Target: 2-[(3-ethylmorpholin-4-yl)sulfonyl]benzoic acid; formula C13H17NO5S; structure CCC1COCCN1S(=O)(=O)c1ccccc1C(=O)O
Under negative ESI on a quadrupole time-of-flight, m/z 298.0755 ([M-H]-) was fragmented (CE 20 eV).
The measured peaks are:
Masse 77.0415 Int. 4; Masse 93.0354 Int. 77; Masse 141.0018 Int. 100; Masse 156.9965 Int. 62; Masse 160.1128 Int. 10; Masse 182.0286 Int. 90; Masse 200.0360 Int. 5; Masse 200.0397 Int. 5; Masse 210.0597 Int. 28; Masse 254.0861 Int. 6; Masse 298.0782 Int. 2
